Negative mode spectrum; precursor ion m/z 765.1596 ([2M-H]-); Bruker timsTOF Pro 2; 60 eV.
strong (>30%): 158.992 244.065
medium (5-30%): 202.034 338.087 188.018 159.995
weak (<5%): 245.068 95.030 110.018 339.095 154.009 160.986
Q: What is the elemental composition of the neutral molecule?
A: C17H18FNO6S
Q: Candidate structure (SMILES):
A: c1ccc(CN(C)S(=O)(=O)c2ccc(F)c(C(=O)O)c2)c(OC)c1OC
Q: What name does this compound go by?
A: 5-{[(2,3-dimethoxyphenyl)methyl](methyl)sulfamoyl}-2-fluorobenzoic acid
